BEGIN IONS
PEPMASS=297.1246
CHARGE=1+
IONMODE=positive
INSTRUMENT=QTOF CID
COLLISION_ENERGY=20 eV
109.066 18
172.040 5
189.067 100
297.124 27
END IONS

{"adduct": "[M+H]+", "neutral_mass": "296.1161", "candidate_formulas": "C12H19F3N2OS (+1.0 ppm), C8H21N6O2PS (-3.7 ppm), C17H16N2O3 (+4.2 ppm); 33 CHNOPSFCl formulas within 10 ppm", "formula": "C17H16N2O3", "smiles": "Cc1ccc(C(C)NC(=O)c2cc(O)nc3ccccc23)o1"}
